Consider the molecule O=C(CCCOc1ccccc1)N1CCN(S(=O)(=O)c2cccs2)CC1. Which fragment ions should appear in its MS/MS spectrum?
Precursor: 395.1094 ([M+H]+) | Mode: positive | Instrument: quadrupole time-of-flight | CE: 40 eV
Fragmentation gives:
(99.0683 7) <C5H9NO+>
(100.0763 8) <C5H10NO+>
(107.0496 4) <C7H7O+>
(110.9905 6)
(127.0998 10) <C7H13NO+>
(145.0653 7) <C10H9O+>
(146.9574 10) <C4H3O2S2+>
(149.0386 4)
(153.1033 5) <C8H13N2O+>
(154.1106 5) <C8H14N2O+>
(233.0416 12) <C8H13N2O2S2+>
(301.0685 100) <C12H17N2O3S2+>
Collision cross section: 190.3
